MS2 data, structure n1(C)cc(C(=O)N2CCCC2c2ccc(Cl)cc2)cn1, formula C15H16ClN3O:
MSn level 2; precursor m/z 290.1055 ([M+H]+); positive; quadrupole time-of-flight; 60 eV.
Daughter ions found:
(109.0398,100.0%)|(129.0702,27.3%)|(115.0545,18.3%)|(125.0153,18.1%)|(128.0623,15.8%)|(82.0284,6.5%)|
(127.0541,6.4%)|(89.0382,3.1%)|(81.0442,3.0%)
